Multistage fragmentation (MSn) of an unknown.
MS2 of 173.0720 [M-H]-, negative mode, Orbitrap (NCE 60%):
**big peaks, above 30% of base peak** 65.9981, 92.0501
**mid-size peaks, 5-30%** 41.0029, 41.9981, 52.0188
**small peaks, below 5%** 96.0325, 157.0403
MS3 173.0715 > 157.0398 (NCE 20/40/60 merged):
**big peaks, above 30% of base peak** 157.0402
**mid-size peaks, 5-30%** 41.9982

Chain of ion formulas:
C10H9N2O- -(CH4)-> C9H5N2O-
Formula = C10H10N2O
Class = Pyrazolines
Smiles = CC1=NN(c2ccccc2)C(=O)C1
Name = edaravone
